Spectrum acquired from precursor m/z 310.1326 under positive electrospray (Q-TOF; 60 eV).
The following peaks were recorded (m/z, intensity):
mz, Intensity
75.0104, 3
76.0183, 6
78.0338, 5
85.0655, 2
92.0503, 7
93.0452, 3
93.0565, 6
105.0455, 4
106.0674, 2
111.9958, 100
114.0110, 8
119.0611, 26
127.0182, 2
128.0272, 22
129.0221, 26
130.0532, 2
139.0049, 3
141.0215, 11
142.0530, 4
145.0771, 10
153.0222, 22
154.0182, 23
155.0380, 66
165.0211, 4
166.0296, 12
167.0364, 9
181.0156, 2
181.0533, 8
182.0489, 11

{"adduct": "[M+H]+", "formula": "C15H20ClN3O2", "smiles": "CC(O)(C(=O)N1CCN(c2ncccc2Cl)CC1)C1CC1", "name": "1-[4-(3-chloropyridin-2-yl)piperazin-1-yl]-2-cyclopropyl-2-hydroxypropan-1-one"}
